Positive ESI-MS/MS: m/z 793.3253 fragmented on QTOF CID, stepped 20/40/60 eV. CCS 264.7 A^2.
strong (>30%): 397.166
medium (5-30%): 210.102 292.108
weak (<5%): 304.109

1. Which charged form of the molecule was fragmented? [2M+H]+
2. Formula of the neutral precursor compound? C24H20N4O2
3. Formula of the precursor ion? C48H41N8O4+
4. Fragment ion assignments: 397.166 C24H21N4O2+; 304.109 C18H14N3O2+; 292.108 C17H14N3O2+; 210.102 C13H12N3+
5. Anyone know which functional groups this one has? amide; lactam; benzene ring; imidazole
6. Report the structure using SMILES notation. O=C(Nc1ccccc1-c1nc2ccccc2[nH]1)C1CC(=O)N(c2ccccc2)C1
